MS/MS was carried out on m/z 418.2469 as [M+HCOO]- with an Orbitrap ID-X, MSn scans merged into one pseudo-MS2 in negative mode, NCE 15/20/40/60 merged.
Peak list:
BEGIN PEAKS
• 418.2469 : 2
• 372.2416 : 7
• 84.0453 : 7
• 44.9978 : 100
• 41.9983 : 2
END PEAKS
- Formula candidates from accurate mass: C17H32FN5O3 (-0.6 ppm), C11H33FN9O2P (+2.2 ppm), C19H36ClN3O2 (-2.4 ppm), C20H31N5O2 (+2.5 ppm), C14H33F2N5O4 (-3.7 ppm); 11 CHNOPSFCl formulas within 5 ppm
- What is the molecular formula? C20H31N5O2
- Which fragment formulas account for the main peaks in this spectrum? 372.2416 C20H30N5O2-, 84.0453 C4H6NO-
- What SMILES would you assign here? CC1CCN(C(=O)N2CC(CNC(=O)C3CC3)C(c3cncn3C)C2)CC1
